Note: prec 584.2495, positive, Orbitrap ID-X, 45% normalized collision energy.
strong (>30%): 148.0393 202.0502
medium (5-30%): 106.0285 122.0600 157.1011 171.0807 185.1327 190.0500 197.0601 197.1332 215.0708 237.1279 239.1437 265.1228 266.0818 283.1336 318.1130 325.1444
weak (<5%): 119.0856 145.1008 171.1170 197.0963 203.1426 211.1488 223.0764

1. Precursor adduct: [M+H]+
2. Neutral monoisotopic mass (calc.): 583.2417
3. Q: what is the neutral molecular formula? C31H37NO10
4. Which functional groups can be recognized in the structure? ester; alcohol; pyridine
5. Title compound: Pyripyropene A
6. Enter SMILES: c1(-c2cc3c(c(=O)o2)C(O)C2C4(C)CCC(OC(C)=O)C(C)(COC(C)=O)C4CC(OC(C)=O)C2(C)O3)cccnc1
